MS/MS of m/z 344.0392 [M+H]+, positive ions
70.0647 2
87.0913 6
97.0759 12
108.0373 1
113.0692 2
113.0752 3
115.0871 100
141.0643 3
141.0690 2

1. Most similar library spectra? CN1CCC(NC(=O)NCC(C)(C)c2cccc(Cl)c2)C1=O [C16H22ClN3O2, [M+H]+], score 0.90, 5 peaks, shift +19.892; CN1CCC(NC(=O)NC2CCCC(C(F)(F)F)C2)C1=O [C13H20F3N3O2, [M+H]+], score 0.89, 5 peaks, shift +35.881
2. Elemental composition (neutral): C13H15BrFN3O2
3. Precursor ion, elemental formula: C13H16BrFN3O2+
4. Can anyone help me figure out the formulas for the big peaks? 115.0871 C5H11N2O+, 97.0759 C5H9N2+, 87.0913 C4H11N2+
5. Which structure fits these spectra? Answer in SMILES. CN1CCC(NC(=O)NCc2cc(F)cc(Br)c2)C1=O
6. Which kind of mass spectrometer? Bruker timsTOF Pro 2
7. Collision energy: 40 eV
8. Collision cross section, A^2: 169.6
